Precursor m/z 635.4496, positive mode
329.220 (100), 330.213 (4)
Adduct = [2M+Na]+
Formula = C18H30N2O2
Instrument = Bruker timsTOF Pro 2
Collision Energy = 40 eV
Ccs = 258.4
